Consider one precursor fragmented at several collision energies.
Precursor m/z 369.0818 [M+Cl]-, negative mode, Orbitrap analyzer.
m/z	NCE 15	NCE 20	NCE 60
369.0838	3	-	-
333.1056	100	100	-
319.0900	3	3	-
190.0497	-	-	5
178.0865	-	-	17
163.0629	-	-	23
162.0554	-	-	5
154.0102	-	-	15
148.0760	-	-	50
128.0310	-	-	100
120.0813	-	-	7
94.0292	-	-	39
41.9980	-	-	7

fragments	333.1056 C17H15F2N2O3-; 178.0865 C10H12NO2-; 94.0292 C5H4NO-
formula	C17H16F2N2O3
smiles	COc1cc(=O)n2c(c1C(=O)Nc1cc(F)cc(F)c1)CCCC2
